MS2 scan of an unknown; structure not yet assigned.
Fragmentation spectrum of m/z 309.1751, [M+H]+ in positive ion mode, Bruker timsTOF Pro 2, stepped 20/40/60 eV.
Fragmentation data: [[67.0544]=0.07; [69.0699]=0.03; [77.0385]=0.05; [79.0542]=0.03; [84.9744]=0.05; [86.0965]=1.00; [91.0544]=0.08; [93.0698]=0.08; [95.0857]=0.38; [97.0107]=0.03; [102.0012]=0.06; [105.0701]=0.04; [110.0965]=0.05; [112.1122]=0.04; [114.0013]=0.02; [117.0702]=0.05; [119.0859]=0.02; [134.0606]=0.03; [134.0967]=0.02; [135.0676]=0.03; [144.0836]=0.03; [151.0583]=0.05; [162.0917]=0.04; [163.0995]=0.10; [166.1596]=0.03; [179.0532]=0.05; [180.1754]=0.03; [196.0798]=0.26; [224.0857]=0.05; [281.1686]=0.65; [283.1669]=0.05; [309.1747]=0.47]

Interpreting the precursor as [M+H]+ gives M = 309.1751 - 1.0073, i.e. 308.1678 Da.
Of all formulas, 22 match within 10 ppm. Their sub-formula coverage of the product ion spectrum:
C12H25FN4O2S -1.3 ppm, 76%
C15H24N4OS +2.4 ppm, 98%
C17H25ClN2O +7.4 ppm, 82%
C8H21FN10S +7.4 ppm, 76%
C16H25N2O2P +8.0 ppm, 82%
Final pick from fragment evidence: C15H24N4OS, at +2.4 ppm, RDBE 6.
MS2 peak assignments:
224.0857 C10H14N3OS+, loss of piperidine (C5H11N)
162.0917 C10H12NO+, loss of C5H13N3S
110.0965 C7H12N+, loss of C8H13N3OS
95.0857 C7H11+, loss of C8H14N4OS
93.0698 C7H9+, loss of C8H16N4OS
91.0544 C7H7+, loss of C8H18N4OS
86.0965 C5H12N+, loss of C10H13N3OS
77.0385 C6H5+, loss of C9H20N4OS
67.0544 C5H7+, loss of C10H18N4OS
Matched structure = N-{[1-(piperidin-1-yl)cyclohexyl]methyl}-1,2,3-thiadiazole-5-carboxamide, C15H24N4OS, O=C(NCC1(N2CCCCC2)CCCCC1)c1cnns1
Caveat: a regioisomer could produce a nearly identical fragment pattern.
